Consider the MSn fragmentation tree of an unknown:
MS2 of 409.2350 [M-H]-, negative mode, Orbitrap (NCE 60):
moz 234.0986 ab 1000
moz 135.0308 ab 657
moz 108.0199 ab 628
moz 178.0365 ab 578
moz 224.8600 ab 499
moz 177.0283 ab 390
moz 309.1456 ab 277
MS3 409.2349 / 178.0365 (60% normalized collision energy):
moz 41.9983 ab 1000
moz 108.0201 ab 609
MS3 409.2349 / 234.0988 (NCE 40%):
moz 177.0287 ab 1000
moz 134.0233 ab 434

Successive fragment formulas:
C22H29N6O2-, minus C16H25N gives C6H4N5O2-
C22H29N6O2-, minus C12H17N gives C10H12N5O2-
- Assigned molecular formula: C22H30N6O2
- Enter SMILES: CCCCOc1nc(N)c2c(n1)N(Cc1cccc(CN3CCCC3)c1)CC(=O)N2
- Which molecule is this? Vesatolimod
